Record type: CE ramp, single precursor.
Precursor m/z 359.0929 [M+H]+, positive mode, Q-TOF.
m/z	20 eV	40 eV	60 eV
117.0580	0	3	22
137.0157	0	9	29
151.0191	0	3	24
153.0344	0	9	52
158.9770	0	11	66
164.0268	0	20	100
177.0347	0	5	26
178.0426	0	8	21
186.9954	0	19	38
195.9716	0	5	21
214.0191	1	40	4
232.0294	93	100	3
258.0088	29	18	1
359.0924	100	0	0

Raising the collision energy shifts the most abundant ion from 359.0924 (C16H21Cl2N2O3+) to 164.0268 (C9H7ClN+).
FORMULA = C16H20Cl2N2O3
SMILES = C1(NC(=O)N2CCOC(c3ccc(Cl)c(Cl)c3)C2)CCOCC1
